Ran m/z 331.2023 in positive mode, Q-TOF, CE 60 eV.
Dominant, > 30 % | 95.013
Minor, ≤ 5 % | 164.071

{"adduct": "[M+H]+", "neutral_mass": "330.1943", "formula": "C19H26N2O3", "fragments": "95.013 C5H3O2+", "smiles": "O=C(NC1CC1C1CCCCC1)C1CCCN1C(=O)c1ccco1", "name": "N-(2-cyclohexylcyclopropyl)-1-(furan-2-carbonyl)pyrrolidine-2-carboxamide"}
